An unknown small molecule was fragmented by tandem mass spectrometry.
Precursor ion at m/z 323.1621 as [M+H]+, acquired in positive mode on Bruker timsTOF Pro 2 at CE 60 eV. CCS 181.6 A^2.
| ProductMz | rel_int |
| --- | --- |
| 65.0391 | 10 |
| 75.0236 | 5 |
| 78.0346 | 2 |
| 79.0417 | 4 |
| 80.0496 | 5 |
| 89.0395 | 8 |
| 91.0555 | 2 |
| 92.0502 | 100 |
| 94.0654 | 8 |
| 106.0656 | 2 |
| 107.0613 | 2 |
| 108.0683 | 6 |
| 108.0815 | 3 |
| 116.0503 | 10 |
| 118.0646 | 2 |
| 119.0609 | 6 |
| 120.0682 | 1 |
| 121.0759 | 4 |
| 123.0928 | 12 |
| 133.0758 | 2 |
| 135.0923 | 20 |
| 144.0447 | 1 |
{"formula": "C17H18N6O", "name": "N-{[2-(dimethylamino)pyridin-3-yl]methyl}-3-(1H-1,2,3-triazol-1-yl)benzamide", "smiles": "CN(C)c1ncccc1CNC(=O)c1cccc(-n2ccnn2)c1"}
